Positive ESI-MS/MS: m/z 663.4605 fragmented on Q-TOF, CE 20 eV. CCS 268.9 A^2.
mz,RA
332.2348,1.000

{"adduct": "[2M+H]+", "neutral_mass": "331.2260", "formula": "C19H29N3O2", "smiles": "C1(C2CCN(C(=O)c3cnn(C4CCCC4)c3C)CC2)CCCO1"}
